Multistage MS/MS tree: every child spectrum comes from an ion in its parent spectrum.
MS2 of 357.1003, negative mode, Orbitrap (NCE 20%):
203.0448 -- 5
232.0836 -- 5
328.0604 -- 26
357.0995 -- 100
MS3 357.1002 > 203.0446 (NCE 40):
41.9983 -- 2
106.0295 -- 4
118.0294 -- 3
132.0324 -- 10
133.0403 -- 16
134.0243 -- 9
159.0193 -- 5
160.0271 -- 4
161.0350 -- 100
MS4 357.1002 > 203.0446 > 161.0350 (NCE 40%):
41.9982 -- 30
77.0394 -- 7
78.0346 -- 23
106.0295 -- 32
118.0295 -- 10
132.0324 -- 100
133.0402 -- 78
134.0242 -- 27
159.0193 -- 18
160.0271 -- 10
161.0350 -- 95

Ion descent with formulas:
C19H18ClN2O3- -(C9H11Cl)-> C10H7N2O3- -(C2H2O)-> C8H5N2O2-
{"adduct": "[M-H]-", "formula": "C19H19ClN2O3", "smiles": "C1(NC(C)=O)C(=O)N(Cc2cccc(Cl)c2)c2ccc(OCC)cc21"}
